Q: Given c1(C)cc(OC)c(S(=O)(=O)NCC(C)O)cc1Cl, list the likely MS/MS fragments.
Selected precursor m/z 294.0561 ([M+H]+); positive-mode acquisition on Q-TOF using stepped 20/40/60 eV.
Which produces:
strong (>30%): 89.0388 91.0544 125.0158 218.9881
medium (5-30%): 77.0386 98.9999 108.0570 112.0076 127.0311 140.0026 155.0249 171.0215 196.0657
